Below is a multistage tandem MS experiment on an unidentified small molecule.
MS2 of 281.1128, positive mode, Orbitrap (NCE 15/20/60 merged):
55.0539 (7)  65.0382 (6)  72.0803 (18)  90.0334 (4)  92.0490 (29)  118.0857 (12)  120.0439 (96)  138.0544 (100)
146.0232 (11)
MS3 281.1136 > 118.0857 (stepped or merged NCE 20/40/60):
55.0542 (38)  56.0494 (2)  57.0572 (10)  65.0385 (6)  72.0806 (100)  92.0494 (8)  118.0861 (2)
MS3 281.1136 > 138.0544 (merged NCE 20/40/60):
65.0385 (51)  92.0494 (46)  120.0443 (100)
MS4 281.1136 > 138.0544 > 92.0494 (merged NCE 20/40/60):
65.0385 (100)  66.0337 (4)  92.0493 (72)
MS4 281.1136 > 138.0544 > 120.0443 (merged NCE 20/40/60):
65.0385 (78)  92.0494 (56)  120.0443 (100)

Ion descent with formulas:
C13H17N2O5+ -(C8H5NO3)-> C5H12NO2+
C13H17N2O5+ -(C6H9NO3)-> C7H8NO2+ -(CH2O2)-> C6H6N+
C13H17N2O5+ -(C6H9NO3)-> C7H8NO2+ -(H2O)-> C7H6NO+
adduct: [M+H]+
formula: C13H16N2O5
class: Carboxylic acids and derivatives / Amino acids, peptides, and analogues
smiles: C(C)(C)C(NC(=O)Nc1ccccc1C(=O)O)C(=O)O
